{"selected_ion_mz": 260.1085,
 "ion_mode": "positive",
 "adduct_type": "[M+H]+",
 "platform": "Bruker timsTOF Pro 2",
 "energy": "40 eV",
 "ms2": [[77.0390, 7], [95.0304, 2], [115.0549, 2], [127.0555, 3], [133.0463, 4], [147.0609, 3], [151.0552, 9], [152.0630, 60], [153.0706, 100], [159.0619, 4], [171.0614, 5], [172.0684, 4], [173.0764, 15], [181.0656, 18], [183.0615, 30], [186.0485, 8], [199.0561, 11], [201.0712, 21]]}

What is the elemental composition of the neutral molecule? C15H14FNO2. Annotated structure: CC(=O)NCc1ccccc1Oc1ccccc1F.
